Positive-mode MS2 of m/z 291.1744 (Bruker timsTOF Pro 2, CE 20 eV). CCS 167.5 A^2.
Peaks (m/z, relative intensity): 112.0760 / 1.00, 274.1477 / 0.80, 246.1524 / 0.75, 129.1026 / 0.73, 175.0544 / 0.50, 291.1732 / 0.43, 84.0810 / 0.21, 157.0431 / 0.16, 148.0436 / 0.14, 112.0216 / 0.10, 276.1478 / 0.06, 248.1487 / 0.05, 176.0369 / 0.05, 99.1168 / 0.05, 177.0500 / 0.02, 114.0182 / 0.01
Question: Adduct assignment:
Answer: [M+H]+
Question: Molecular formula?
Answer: C13H26N2O3S
Question: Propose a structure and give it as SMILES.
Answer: CC(C)C(C)(C)CS(=O)(=O)N1CCC(C(N)=O)CC1
